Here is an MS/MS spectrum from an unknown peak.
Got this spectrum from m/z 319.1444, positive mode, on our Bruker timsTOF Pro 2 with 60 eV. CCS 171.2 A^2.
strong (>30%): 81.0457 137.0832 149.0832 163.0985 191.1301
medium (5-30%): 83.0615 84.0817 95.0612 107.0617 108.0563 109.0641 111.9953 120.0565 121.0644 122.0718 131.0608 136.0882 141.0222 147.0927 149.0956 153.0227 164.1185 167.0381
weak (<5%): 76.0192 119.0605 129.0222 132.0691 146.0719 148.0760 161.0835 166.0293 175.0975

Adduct [M+H]+ -> M = 319.1444 - 1.0073 = 318.1371 Da
Against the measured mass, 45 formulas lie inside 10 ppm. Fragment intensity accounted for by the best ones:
C11H20FN6O2P +0.6 ppm, 99%
C10H16F2N8O2 +2.2 ppm, 100%
C12H22N4O4S +3.0 ppm, 97%
C15H19ClN6 +3.6 ppm, 100%
C12H23ClN6S -7.0 ppm, 96%
Fragment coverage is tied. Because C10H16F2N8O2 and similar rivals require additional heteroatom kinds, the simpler C15H19ClN6 is chosen (+3.6 ppm; RDBE 9).
Taking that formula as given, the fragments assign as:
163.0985 C8H11N4+, loss of C7H9ClN2
141.0222 C6H6ClN2+, loss of C9H14N4
111.9953 C5H3ClN+, loss of C10H17N5
109.0641 C5H7N3+, loss of C10H13ClN3
81.0457 C4H5N2+, loss of C11H15ClN4
Fragment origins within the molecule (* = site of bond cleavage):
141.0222 *CNc1ncccc1Cl
111.9953 *c1ncccc1Cl
109.0641 *c1cc(NC)ncn1
81.0457 *c1cc(*)ncn1
Note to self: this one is CNc1cc(N2CCCC2CNc2ncccc2Cl)ncn1, C15H19ClN6.
Why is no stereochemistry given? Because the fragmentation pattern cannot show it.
